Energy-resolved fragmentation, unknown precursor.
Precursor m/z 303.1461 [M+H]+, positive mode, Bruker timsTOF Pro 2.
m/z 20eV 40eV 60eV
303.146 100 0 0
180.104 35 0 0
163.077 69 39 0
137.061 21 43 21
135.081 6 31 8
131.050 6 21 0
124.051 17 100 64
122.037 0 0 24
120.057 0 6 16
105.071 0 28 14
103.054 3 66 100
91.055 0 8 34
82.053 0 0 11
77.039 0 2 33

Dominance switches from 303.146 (C15H19N4O3+) to 103.054 (C8H7+) across the collision energy range.
Determine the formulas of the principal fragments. 180.104 C10H14NO2+; 163.077 C10H11O2+; 137.061 C8H9O2+; 135.081 C9H11O+; 131.050 C9H7O+; 124.051 C5H6N3O+; 122.037 C5H4N3O+; 105.071 C8H9+. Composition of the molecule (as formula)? C15H18N4O3. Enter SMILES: COc1cccc2c1OCC(NC(=O)Nc1cnn(C)c1)C2.
